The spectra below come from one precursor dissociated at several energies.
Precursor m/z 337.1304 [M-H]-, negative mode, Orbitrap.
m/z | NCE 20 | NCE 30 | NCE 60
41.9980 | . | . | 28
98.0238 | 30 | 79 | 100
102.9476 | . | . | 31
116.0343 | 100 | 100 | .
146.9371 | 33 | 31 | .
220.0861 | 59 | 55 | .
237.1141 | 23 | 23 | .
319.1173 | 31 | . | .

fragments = 237.1141 C14H13N4-, 41.9980 CNO-
formula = C18H18N4O3
class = Organoheterocyclic compounds > Imidazopyridines
smiles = O=C(O)CCC(=O)N1CCc2[nH]cnc2C1c1cccc2[nH]ccc12
